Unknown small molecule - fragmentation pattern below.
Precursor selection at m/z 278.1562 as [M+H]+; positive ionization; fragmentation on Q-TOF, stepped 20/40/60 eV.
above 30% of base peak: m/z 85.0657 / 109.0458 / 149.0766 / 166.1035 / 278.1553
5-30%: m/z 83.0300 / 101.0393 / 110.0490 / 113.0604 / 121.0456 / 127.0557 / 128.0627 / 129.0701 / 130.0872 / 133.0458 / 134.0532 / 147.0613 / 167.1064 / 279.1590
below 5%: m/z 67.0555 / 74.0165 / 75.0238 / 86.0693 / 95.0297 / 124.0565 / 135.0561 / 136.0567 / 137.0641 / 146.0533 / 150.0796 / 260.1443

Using [M+H]+, the arithmetic 278.1562 - 1.0073 gives 277.1489 Da for M.
Formula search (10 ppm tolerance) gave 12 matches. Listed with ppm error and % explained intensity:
C9H20FN7S +1.6 ppm, 27%
C16H20FNO2 +4.0 ppm, 94%
C6H18F3N7O2 +5.5 ppm, 49%
C11H18F3N5 -9.0 ppm, 47%
C9H17F2N7O +9.6 ppm, 79%
Flag: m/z 113.0604 has no C9H17F2N7O-derived formula; C16H20FNO2 gives C6H9O2+.
Fragments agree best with C16H20FNO2, which has 7 rings plus double bonds and a +4.0 ppm error.
My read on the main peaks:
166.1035 C10H13FN+, loss of C6H8O2
149.0766 C10H10F+, loss of C6H11NO2
130.0872 C6H12NO2+, loss of C10H9F
121.0456 C8H6F+, loss of C8H15NO2
113.0604 C6H9O2+, loss of C10H12FN
109.0458 C7H6F+, loss of C9H15NO2; fluorobenzyl
85.0657 C5H9O+, loss of C11H12FNO
Likely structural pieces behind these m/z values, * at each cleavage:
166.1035 *NCC1(c2cccc(F)c2)CC1
149.0766 *CC1(c2cccc(F)c2)CC1
130.0872 *NC(=O)C1CCOCC1
113.0604 *C(=O)C1CCOCC1
The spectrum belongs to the C16H20FNO2 compound O=C(NCC1(c2cccc(F)c2)CC1)C1CCOCC1.
